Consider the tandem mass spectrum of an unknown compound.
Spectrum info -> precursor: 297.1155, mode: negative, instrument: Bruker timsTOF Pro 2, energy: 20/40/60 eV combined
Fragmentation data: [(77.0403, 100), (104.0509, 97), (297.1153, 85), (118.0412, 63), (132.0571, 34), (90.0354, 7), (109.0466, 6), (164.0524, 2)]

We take [M-H]-, so the intact neutral weighs 297.1155 + 1.0073 = 298.1228 Da.
Taking C16H15FN4O from the 32 candidates at 10 ppm (-0.7 ppm error, RDBE 11).
Which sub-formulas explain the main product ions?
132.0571 C7H6N3-, loss of C9H8FNO
118.0412 C6H4N3-, loss of C10H10FNO
109.0466 C7H6F-, loss of C9H8N4O
What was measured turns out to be O=C(Cn1nnc2ccccc21)NCCc1cccc(F)c1, i.e. C16H15FN4O.
